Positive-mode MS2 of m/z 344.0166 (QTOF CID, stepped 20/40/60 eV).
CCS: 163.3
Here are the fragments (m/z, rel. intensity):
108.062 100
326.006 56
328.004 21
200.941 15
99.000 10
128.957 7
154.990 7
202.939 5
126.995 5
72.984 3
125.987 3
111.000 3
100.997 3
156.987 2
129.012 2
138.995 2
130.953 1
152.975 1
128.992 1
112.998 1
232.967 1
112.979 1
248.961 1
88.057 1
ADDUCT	[M+H]+
FORMULA	C11H12ClF2NO5S
SMILES	COc1c(C(=O)O)cc(Cl)cc1S(=O)(=O)N(C)CC(F)F
